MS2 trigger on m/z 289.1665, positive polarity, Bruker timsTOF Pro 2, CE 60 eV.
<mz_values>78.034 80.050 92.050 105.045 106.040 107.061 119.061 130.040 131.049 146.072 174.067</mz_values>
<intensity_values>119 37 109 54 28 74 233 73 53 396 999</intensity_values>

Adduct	[M+H]+
Formula	C15H20N4O2
Groups	amide, morpholine, pyrazole, pyrimidine
Smiles	CCC1CN(C(=O)c2cnn3c(C)cc(C)nc23)CCO1
Name	4-{5,7-dimethylpyrazolo[1,5-a]pyrimidine-3-carbonyl}-2-ethylmorpholine
